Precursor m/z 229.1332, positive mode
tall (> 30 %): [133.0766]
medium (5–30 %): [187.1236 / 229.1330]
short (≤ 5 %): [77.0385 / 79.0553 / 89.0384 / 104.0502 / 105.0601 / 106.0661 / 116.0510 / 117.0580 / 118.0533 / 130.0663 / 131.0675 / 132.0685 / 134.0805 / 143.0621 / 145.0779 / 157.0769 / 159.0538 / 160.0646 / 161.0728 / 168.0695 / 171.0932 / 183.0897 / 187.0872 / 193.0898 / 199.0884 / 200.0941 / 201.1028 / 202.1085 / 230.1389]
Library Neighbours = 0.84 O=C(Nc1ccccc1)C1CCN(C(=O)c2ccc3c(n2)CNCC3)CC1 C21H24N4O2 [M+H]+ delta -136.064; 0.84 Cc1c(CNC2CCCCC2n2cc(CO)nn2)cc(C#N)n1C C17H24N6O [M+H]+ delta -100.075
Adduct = [M+H-CH3OH]+
Neutral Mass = 260.1525
Candidate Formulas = C15H20N2O2 (-1.3 ppm), C10H21ClN6 (+2.0 ppm), C13H25O3P (-7.7 ppm); 10 CHNOPSFCl formulas within 10 ppm
Formula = C15H20N2O2
Fragments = 201.1028 C12H13N2O+, 187.1236 C12H15N2+, 133.0766 C8H9N2+, 106.0661 C7H8N+, 77.0385 C6H5+
Smiles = COC1(CC(=O)Nc2ccc3c(c2)CCN3)CCC1
Instrument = Bruker timsTOF Pro 2
Collision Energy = stepped 20/40/60 eV
Ccs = 155.0
